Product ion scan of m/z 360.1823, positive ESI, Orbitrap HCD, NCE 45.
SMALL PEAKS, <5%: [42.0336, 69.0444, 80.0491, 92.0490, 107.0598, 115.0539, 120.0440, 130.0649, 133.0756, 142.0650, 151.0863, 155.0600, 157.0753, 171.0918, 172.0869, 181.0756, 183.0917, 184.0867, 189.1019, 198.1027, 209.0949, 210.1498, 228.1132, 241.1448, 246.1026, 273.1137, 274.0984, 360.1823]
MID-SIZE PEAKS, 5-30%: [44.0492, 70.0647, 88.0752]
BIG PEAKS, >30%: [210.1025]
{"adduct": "[M+H]+", "candidate_formulas": "C18H30FNOS2 (-0.7 ppm), C21H21N5O (+1.2 ppm), C13H31ClN3O4P (+2.7 ppm), C11H27FN5O5P (+4.6 ppm); 29 CHNOPSFCl formulas within 5 ppm", "formula": "C21H21N5O", "smiles": "CN(C(=O)Cc1cccnc1)C1CN(c2ccc(-c3ccccc3)nn2)C1"}
